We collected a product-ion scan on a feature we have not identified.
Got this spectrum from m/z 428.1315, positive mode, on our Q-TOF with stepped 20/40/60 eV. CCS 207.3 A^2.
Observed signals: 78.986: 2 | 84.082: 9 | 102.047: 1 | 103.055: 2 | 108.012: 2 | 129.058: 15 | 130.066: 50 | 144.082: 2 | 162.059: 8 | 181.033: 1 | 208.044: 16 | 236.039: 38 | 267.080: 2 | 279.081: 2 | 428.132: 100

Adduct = [M+H]+
Formula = C18H25N3O5S2
Groups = sulfone; tertiary amine; sulfonamide; benzene ring; piperidine
Smiles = CN(Cc1coc(-c2ccc(S(C)(=O)=O)cc2)n1)C1CCN(S(C)(=O)=O)CC1
Name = 1-methanesulfonyl-N-{[2-(4-methanesulfonylphenyl)-1,3-oxazol-4-yl]methyl}-N-methylpiperidin-4-amine
